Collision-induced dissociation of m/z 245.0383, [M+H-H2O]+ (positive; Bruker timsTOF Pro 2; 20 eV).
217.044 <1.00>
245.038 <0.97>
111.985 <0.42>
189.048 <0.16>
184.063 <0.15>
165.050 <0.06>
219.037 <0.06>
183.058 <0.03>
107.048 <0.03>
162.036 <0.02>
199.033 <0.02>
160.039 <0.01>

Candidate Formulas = C12H10N2O3S (+1.4 ppm), C7H5F3N6O2 (-3.9 ppm), C5H13ClFN4O3P (+6.9 ppm), C6H15ClN2O5S (+9.8 ppm); 46 CHNOPSFCl formulas within 10 ppm
Formula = C12H10N2O3S
Neutral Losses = CO (carbon monoxide) to 217.044
Smiles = c1nc(C(=O)Nc2ccc(C)c(C(=O)O)c2)cs1
Name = 2-methyl-5-(1,3-thiazole-4-amido)benzoic acid
